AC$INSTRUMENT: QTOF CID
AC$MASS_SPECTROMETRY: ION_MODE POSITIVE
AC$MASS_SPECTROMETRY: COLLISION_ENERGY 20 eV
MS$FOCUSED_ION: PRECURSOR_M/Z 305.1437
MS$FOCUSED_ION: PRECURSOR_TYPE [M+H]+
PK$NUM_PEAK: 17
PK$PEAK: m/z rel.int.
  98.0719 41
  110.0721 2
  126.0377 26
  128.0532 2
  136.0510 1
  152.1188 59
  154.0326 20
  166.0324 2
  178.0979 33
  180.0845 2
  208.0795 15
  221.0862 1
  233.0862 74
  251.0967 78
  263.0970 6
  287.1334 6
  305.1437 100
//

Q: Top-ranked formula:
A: C15H20N4OS
Q: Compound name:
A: N-[1-(cyclopropylmethyl)-4-methyl-1H-pyrazol-5-yl]-2-(2-ethyl-1,3-thiazol-4-yl)acetamide
Q: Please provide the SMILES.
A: C(C1CC1)n1ncc(C)c1NC(=O)Cc1csc(CC)n1
